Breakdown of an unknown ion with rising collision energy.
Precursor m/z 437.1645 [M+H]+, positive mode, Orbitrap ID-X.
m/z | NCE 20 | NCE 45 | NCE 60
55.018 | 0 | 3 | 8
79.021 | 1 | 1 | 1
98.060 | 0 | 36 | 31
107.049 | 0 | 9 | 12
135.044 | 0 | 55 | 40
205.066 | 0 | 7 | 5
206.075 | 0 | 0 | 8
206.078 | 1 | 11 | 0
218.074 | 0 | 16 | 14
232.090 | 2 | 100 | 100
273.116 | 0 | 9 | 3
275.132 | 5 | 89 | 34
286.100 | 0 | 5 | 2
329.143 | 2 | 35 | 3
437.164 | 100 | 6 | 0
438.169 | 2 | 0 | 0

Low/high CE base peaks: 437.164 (C23H25N4O3S+) / 232.090 (C12H14N3S+).
Can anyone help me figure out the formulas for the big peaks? 329.143 C17H21N4OS+, 275.132 C14H19N4S+, 232.090 C12H14N3S+, 218.074 C11H12N3S+, 135.044 C8H7O2+, 107.049 C7H7O+, 98.060 C5H8NO+. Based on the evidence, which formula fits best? C23H24N4O3S. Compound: 1-(2,3-DIHYDRO-1,4-BENZODIOXINE-2-CARBONYL)-4-[5-(4-ETHYL-1,3-THIAZOL-2-YL)PYRIDIN-2-YL]PIPERAZINE. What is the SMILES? CCc1csc(-c2ccc(N3CCN(C(=O)C4COc5ccccc5O4)CC3)nc2)n1.
